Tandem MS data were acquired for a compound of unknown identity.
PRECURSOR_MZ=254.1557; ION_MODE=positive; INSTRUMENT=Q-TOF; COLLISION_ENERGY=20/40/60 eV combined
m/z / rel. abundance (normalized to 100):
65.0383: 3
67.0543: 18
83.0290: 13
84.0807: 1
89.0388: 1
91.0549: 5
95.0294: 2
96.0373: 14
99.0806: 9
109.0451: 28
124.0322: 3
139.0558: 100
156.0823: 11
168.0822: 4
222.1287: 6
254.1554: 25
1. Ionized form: [M+H]+
2. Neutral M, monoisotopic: 253.1478
3. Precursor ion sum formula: C14H21FNO2+
4. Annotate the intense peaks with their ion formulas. 222.1287 C13H17FNO+, 156.0823 C8H11FNO+, 139.0558 C8H8FO+, 109.0451 C7H6F+, 99.0806 C6H11O+, 96.0373 C6H5F+, 83.0290 C5H4F+, 67.0543 C5H7+
5. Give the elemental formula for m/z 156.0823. C8H11FNO+
6. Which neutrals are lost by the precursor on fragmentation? CH4O (methanol) to 222.1287
7. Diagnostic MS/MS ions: 109.0451 = fluorobenzyl
8. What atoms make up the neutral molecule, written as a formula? C14H20FNO2
9. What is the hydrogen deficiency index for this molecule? 5
10. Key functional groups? methoxy; secondary amine; benzene ring; aryl fluoride
11. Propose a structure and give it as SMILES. COCC1(NCc2cc(OC)ccc2F)CCC1
12. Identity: N-[(2-fluoro-5-methoxyphenyl)methyl]-1-(methoxymethyl)cyclobutan-1-amine
